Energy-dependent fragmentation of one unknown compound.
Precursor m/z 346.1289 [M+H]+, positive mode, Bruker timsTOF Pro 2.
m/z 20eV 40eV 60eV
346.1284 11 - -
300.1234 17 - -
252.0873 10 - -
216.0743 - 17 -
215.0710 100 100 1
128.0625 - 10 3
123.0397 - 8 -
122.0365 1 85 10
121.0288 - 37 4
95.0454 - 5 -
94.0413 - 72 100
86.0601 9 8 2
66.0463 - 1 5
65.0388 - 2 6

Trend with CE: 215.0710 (C13H11O3+) dominant early, 94.0413 (C6H6O+) dominant late.
FRAGMENTS	300.1234 C17H18NO4+; 215.0710 C13H11O3+; 122.0365 C7H6O2+; 121.0288 C7H5O2+; 94.0413 C6H6O+
FORMULA	C18H19NO6
SMILES	Cc1oc(C(=O)N2CCOCC2C(=O)O)cc1COc1ccccc1
